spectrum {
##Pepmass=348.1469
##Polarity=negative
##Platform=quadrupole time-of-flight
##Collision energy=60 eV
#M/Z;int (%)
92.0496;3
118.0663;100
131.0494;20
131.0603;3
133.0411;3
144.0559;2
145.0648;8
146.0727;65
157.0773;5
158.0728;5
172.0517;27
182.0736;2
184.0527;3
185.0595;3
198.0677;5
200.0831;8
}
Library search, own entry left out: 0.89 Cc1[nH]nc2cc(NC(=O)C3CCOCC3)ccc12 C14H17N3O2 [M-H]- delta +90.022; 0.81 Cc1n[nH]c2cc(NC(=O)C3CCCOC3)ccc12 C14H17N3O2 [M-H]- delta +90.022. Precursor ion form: [M-H]-. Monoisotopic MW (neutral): 349.1539. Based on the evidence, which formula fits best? C19H19N5O2. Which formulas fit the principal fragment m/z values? 172.0517 C9H6N3O-; 146.0727 C8H8N3-; 118.0663 C8H8N-. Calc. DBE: 13. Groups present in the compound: amide, lactam, benzene ring, pyridine, pyrazole. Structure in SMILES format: Cc1n[nH]c2cc(NC(=O)C3CC(=O)N(Cc4ccccn4)C3)ccc12.
